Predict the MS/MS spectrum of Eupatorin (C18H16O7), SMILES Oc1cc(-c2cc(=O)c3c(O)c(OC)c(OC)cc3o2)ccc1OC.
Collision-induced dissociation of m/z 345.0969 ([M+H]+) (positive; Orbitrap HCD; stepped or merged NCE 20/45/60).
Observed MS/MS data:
108.0206:32[C6H4O2+] 133.0286:6 136.0156:11 148.0520:43[C9H8O2+] 149.0598:23[C9H9O2+] 151.0391:16 154.0261:24 185.0600:19 213.0551:9 241.0501:11 256.0733:11[C15H12O4+] 269.0449:27[C15H9O5+] 284.0686:80[C16H12O5+] 312.0636:43[C17H12O6+] 330.0739:16[C17H14O7+] 345.0969:100[C18H17O7+]
